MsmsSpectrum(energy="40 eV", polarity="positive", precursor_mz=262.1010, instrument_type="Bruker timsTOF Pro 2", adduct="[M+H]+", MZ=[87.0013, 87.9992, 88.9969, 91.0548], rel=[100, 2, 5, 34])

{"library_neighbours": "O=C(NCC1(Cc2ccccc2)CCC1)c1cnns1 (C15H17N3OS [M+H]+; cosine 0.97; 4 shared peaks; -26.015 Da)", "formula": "C13H15N3OS", "fragments": "91.0548 C7H7+; 87.0013 C2H3N2S+", "rdbe": "8", "smiles": "CCCC(NC(=O)c1cnns1)c1ccccc1"}
